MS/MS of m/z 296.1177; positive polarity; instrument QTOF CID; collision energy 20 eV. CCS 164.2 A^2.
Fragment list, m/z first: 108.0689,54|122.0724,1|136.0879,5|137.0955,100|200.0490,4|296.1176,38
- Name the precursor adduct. [M+H]+
- Formula: C12H17N5O2S
- Annotated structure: CCn1cc(S(=O)(=O)Nc2cccnc2N(C)C)cn1
